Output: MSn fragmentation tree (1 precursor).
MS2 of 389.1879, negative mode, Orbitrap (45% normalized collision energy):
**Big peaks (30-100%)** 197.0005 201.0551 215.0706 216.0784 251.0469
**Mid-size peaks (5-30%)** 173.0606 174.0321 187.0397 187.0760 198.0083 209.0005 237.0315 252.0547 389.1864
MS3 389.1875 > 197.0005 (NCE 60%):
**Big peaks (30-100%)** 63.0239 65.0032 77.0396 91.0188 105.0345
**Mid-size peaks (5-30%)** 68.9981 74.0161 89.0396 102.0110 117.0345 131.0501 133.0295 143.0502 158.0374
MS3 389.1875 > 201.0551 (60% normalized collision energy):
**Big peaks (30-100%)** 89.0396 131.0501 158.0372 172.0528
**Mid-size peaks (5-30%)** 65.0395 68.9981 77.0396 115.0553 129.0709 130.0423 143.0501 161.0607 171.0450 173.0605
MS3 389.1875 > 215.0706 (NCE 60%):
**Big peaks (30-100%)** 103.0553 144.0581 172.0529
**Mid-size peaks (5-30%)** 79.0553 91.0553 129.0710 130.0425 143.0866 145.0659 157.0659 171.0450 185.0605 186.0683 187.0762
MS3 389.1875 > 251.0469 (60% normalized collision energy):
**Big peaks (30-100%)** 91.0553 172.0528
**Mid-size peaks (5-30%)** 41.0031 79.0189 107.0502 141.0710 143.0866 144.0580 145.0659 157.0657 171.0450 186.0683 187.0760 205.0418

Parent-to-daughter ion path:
C23H30ClO3- -(C14H24)-> C9H6ClO3-
C23H30ClO3- -(C11H21Cl)-> C12H9O3-
C23H30ClO3- -(C10H19Cl)-> C13H11O3-
C23H30ClO3- -(C10H18)-> C13H12ClO3-
Adduct: [M-H]-
Formula: C23H31ClO3
Smiles: CC(C)=CCCC(C)=CCCC(C)=CCc1c(O)c(Cl)c(C)c(C=O)c1O
Name: Ilicicolin A
